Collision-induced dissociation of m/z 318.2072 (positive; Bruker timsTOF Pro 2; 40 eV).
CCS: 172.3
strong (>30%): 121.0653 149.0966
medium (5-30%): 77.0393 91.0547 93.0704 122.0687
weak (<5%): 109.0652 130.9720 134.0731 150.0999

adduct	[M+H]+
formula	C19H27NO3
smiles	COc1ccc(CC(C)N(C)C(=O)C2CC23CCOCC3)cc1
